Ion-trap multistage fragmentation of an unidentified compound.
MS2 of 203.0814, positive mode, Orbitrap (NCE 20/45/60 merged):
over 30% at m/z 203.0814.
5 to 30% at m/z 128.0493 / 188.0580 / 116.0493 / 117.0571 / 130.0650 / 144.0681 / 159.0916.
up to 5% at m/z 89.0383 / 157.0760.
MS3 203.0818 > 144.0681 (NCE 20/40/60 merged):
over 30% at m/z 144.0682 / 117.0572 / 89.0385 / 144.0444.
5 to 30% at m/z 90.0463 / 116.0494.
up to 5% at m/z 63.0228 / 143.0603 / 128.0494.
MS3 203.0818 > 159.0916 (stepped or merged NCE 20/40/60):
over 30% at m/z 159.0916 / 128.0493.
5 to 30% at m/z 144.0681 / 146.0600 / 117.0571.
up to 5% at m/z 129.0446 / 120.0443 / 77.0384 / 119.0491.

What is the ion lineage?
C11H11N2O2+ -(C2H3O2)-> C9H8N2+
C11H11N2O2+ -(CO2)-> C10H11N2+
{"adduct": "[M+H]+", "formula": "C11H10N2O2", "smiles": "CNc1cc(C(=O)O)c2ccccc2n1"}
